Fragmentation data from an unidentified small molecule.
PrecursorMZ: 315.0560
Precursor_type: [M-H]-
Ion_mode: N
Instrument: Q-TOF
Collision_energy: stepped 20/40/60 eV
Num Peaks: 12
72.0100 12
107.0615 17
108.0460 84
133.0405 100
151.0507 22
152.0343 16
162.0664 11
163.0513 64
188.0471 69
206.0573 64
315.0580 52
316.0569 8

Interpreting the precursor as [M-H]- gives M = 315.0560 + 1.0073, i.e. 316.0633 Da.
76 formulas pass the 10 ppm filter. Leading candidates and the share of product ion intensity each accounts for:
C14H12N4O3S +0.8 ppm, 98%
C9H7F3N8O2 -3.6 ppm, 98%
C11H10F2N4O5 +4.3 ppm, 98%
C11H10F6N2O2 -4.3 ppm, 98%
Both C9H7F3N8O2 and C14H12N4O3S rationalize the MS/MS pattern to the same extent, and the correct formula is C14H12N4O3S (+0.8 ppm, RDBE 11).
Fragment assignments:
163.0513 C8H7N2O2-, loss of C6H4N2OS
151.0507 C7H7N2O2-, loss of C7H4N2OS
133.0405 C7H5N2O-, loss of C7H6N2O2S
108.0460 C6H6NO-, loss of C8H5N3O2S
107.0615 C6H7N2-, loss of C8H4N2O3S
Fragment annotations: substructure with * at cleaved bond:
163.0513 *CNC(=O)c1ccc(C)[nH]c1=O
151.0507 *NC(=O)c1ccc(C)[nH]c1=O
108.0460 *c1ccc(C)[nH]c1=O
Which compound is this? 6-methyl-2-oxo-N-{[3-(thiophen-3-yl)-1,2,4-oxadiazol-5-yl]methyl}-1,2-dihydropyridine-3-carboxamide, C14H12N4O3S, SMILES Cc1ccc(C(=O)NCc2nc(-c3ccsc3)no2)c(=O)[nH]1.
